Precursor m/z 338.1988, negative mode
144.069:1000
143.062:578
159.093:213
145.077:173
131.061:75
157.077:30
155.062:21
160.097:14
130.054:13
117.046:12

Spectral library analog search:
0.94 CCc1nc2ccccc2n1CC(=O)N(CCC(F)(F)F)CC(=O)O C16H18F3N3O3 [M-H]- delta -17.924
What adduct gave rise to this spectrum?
[M-H]-
Calculate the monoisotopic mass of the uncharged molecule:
339.2059
Possible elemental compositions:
C19H25N5O (+0.5 ppm), C11H29N7O3S (+2.4 ppm), C14H31FN3O3P (-7.8 ppm), C19H30FNOS (+8.4 ppm), C16H35ClNO2P (-9.8 ppm); 22 CHNOPSFCl formulas within 10 ppm
Formula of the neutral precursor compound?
C19H25N5O
Parent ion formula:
C19H24N5O-
Structure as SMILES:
CCc1nc2ccccc2n1CC(=O)NC(c1cnn(C)c1)C(C)C
Which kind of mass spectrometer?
Bruker timsTOF Pro 2
Which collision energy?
40 eV
Collision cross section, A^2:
197.9
